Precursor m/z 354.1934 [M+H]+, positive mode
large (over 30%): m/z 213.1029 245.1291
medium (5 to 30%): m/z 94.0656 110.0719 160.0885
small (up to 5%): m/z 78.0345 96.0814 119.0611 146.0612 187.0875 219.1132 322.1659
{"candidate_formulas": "C19H23N5O2 (+2.7 ppm), C15H29ClFN3O3 (-5.7 ppm), C14H21F2N9 (-7.6 ppm); 33 CHNOPSFCl formulas within 10 ppm", "formula": "C19H23N5O2", "rdbe": "11", "smiles": "COC1CC(c2nc(C3CC3)n[nH]2)N(CCOc2ccccc2C#N)C1", "instrument": "Bruker timsTOF Pro 2", "collision_energy": "40 eV", "ccs": "182.7"}
